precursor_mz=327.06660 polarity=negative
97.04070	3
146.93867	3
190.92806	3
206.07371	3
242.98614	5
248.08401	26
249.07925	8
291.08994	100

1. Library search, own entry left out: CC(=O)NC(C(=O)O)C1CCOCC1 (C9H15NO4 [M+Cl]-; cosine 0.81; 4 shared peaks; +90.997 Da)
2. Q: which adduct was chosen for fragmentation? [M+Cl]-
3. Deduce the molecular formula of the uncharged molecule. C13H13FN4O3
4. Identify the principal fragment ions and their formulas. 291.08994 C13H12FN4O3-, 249.07925 C11H10FN4O2-, 248.08401 C12H11FN3O2-
5. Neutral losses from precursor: ClH (hydrogen chloride) to 291.08994
6. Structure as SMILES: Cc1cc(NC(=O)CNc2ccc(F)c(C(N)=O)c2)no1
7. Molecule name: 2-fluoro-5-({[(5-methyl-1,2-oxazol-3-yl)carbamoyl]methyl}amino)benzamide
8. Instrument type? Orbitrap ID-X
9. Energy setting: NCE 15
